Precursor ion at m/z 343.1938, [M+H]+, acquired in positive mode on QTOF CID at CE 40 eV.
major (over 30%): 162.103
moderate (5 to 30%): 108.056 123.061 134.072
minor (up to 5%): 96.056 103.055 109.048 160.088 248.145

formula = C19H23FN4O
groups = amide, benzene ring, piperidine, pyrimidine, aryl fluoride
smiles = CC(CC(=O)NC1CCCN(c2ncccn2)C1)c1cccc(F)c1
name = 3-(3-fluorophenyl)-N-[1-(pyrimidin-2-yl)piperidin-3-yl]butanamide
